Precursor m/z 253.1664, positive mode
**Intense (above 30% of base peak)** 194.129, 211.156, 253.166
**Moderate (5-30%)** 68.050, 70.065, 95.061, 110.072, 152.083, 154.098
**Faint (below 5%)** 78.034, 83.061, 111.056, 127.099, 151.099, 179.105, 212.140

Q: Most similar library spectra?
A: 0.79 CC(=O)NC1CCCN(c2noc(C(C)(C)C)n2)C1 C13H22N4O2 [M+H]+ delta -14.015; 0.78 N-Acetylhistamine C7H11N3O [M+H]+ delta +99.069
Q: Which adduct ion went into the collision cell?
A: [M+H]+
Q: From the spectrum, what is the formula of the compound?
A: C12H20N4O2
Q: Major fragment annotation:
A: 211.156 C10H19N4O+, 194.129 C10H16N3O+, 95.061 C5H7N2+
Q: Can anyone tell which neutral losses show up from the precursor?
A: C2H2O (ketene) to 211.156
Q: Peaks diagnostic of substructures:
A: 70.065 = pyrrolinium (proline/pyrrolidine immonium)
Q: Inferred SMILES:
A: CC(C)(C)c1nc(N2CCC(NC(C)=O)C2)no1
Q: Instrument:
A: Bruker timsTOF Pro 2
Q: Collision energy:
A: 20/40/60 eV combined
Q: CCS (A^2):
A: 160.6
